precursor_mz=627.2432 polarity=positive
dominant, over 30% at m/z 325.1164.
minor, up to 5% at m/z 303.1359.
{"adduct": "[2M+Na]+", "formula": "C16H18N2O4", "instrument": "Bruker timsTOF Pro 2", "collision_energy": "60 eV", "ccs": "236.6"}
